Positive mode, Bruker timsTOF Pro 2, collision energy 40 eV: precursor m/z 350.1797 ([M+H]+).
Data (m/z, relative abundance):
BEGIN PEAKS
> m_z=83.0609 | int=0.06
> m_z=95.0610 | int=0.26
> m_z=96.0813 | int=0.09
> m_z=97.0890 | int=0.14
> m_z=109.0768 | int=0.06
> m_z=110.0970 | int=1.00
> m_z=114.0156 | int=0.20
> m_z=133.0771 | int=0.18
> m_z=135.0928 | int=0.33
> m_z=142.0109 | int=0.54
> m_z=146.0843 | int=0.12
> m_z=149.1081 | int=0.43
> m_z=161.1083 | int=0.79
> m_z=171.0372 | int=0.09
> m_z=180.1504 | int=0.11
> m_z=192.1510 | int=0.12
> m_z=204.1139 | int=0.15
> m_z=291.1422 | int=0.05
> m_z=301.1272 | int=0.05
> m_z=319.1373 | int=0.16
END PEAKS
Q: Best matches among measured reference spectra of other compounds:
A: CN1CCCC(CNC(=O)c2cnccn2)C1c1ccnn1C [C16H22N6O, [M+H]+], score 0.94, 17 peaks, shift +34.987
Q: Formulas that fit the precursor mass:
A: C16H28FNO4S (+0.3 ppm), C17H21F2N5O (+2.9 ppm), C17H29F2NS2 (+4.2 ppm); 35 CHNOPSFCl formulas within 10 ppm
Q: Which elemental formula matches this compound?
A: C17H21F2N5O
Q: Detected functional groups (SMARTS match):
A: amide, tertiary amine, pyridine, piperidine, pyrazole, aryl fluoride
Q: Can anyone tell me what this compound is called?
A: 3,5-difluoro-N-{[(2R,3S)-1-methyl-2-(1-methyl-1H-pyrazol-5-yl)piperidin-3-yl]methyl}pyridine-2-carboxamide
Q: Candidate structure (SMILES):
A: CN1CCCC(CNC(=O)c2ncc(F)cc2F)C1c1ccnn1C
